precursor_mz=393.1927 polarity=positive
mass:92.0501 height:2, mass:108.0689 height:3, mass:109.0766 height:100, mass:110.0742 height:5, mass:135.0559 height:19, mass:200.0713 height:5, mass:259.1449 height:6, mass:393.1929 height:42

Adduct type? [M+H]+
Candidate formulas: C22H24N4O3 (+1.5 ppm), C16H31F3O5S (+2.5 ppm), C14H28F4N4O2S (-3.8 ppm), C21H28O7 (+4.9 ppm), C19H26ClFN6 (-9.5 ppm); 92 CHNOPSFCl formulas within 10 ppm
Composition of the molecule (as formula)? C22H24N4O3
Compound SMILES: CCCOc1ccc(Oc2ncccc2CNC(=O)Nc2ccncc2C)cc1
MS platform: Bruker timsTOF Pro 2
Which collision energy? 20/40/60 eV combined
Collision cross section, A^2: 198.7
